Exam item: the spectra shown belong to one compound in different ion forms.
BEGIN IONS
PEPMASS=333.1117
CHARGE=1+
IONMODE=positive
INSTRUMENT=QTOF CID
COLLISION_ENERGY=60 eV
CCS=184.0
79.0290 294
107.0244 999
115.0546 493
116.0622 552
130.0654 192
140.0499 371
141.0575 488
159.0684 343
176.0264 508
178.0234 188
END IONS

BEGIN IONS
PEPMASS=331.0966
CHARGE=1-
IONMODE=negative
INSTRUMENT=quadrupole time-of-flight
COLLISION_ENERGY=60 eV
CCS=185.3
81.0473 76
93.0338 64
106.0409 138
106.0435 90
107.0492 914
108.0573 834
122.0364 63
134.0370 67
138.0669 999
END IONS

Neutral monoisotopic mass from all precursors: 332.1044 from 333.1117 as [M+H]+, 332.1039 from 331.0966 as [M-H]-.
Formula: C16H17ClN4O2
Fragments: from the [M-H]- precursor, 138.0669 C6H8N3O-; 122.0364 C5H4N3O-; 108.0573 C5H6N3-; 106.0409 C5H4N3-; 81.0473 C4H5N2-
Smiles: COCc1cc(NC(=O)N2CCc3cc(Cl)ccc3C2)ncn1
